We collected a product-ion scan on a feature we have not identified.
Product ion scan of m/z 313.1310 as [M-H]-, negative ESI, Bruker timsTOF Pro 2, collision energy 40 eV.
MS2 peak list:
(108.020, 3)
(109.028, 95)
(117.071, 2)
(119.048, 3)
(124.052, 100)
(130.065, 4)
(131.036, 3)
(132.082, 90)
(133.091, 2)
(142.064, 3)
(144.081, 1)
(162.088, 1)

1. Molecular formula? C16H18N4O3
2. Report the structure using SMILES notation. COc1cc(NC(=O)N2CCOC(c3ccccc3)C2)ncn1
